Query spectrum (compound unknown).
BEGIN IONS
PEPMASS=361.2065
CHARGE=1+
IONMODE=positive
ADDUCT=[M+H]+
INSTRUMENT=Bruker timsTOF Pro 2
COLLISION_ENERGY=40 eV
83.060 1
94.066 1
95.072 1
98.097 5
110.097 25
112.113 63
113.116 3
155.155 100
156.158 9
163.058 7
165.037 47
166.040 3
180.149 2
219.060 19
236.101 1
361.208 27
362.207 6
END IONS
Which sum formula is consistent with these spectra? C19H28N4OS
Detected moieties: tertiary amine, piperidine, thiophene
Translate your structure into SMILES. CN1CCCC(CN(C)Cc2nnc(-c3cc4c(s3)CCCC4)o2)C1
